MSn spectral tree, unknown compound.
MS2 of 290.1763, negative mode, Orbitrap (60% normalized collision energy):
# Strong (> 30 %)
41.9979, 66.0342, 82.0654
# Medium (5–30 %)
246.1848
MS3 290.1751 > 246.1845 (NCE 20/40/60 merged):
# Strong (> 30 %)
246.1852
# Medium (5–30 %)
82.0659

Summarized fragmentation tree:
C17H24NO3- -(CO2)-> C16H24NO-
ADDUCT	[M-H]-
FORMULA	C17H25NO3
SMILES	CC(C)(C)c1ccc(C(=O)NC(CC(C)C)C(=O)O)cc1
